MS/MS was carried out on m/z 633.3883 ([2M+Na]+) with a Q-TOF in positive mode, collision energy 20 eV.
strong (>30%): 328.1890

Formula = C18H27NO3
Fragments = 328.1890 C18H27NNaO3+
